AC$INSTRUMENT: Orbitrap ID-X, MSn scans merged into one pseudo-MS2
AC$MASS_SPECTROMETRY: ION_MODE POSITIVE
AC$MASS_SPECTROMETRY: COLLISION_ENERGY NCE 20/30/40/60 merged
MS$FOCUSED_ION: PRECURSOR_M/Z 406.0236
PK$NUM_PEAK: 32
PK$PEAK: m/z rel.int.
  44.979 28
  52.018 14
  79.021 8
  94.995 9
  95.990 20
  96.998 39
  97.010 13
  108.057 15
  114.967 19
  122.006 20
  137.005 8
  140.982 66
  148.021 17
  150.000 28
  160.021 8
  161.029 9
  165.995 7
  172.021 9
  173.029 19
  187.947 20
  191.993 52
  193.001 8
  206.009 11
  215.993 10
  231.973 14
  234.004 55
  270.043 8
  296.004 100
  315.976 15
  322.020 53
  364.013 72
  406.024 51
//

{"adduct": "[M+H]+", "formula": "C18H15NO4S3", "fragments": "364.013 C16H14NO3S3+, 322.020 C14H12NO4S2+, 296.004 C12H10NO4S2+, 234.004 C11H8NOS2+, 191.993 C9H6NS2+, 150.000 C7H4NOS+, 122.006 C6H4NS+, 96.998 C4H3NS+", "rdbe": "12", "class": "Organoheterocyclic compounds / Thienopyridines", "smiles": "COc1ccc(S(=O)(=O)c2csc3c2NC(=O)CC3c2ccsc2)cc1"}
